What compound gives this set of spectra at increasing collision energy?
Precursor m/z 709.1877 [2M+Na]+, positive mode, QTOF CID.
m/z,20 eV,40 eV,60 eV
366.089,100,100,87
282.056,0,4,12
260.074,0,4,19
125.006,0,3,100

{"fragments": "282.056 C14H13NNaO2S+, 260.074 C14H14NO2S+, 125.006 C6H5OS+", "formula": "C17H17N3O3S", "name": "N-[(2-methoxyphenyl)(5-methyl-1,2,4-oxadiazol-3-yl)methyl]-3-methylthiophene-2-carboxamide", "smiles": "COc1ccccc1C(NC(=O)c1sccc1C)c1noc(C)n1"}
